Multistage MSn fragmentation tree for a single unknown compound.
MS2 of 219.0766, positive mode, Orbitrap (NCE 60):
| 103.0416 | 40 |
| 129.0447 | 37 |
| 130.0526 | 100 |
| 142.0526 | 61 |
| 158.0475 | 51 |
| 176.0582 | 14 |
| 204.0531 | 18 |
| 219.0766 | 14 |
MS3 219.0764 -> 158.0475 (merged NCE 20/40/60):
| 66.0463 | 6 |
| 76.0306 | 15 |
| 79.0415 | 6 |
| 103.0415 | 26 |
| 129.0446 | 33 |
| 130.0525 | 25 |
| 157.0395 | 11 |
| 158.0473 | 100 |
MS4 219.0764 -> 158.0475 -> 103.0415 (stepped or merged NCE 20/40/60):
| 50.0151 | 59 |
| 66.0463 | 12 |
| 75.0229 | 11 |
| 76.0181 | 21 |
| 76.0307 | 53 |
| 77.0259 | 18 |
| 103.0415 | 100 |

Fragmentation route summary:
C11H11N2O3+ -(C2H5O2)-> C9H6N2O+ -(C2HNO)-> C7H5N+
{"adduct": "[M+H]+", "formula": "C11H10N2O3", "smiles": "COc1cccc(-n2ccc(C(=O)O)n2)c1", "name": "1-(3-methoxyphenyl)-1H-pyrazole-3-carboxylic acid"}
